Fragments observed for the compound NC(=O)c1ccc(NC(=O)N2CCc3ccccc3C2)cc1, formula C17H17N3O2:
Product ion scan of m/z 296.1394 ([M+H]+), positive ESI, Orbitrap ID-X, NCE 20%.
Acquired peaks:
105.0699 6 C8H9+
117.0699 2 C9H9+
120.0444 2 C7H6NO+
134.0965 100 C9H12N+
160.0757 42 C10H10NO+
163.0502 22 C8H7N2O2+
296.1398 51 C17H18N3O2+
